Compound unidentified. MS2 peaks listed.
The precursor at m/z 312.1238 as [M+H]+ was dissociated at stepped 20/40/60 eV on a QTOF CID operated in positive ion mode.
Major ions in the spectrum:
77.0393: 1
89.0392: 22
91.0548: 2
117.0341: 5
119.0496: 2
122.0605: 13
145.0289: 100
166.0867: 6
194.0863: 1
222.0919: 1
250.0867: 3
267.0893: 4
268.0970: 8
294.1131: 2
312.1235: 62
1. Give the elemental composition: C18H17NO4
2. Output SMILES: Cc1cc(NC(=O)c2coc3ccccc23)ccc1OCCO
3. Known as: N-[4-(2-hydroxyethoxy)-3-methylphenyl]-1-benzofuran-3-carboxamide
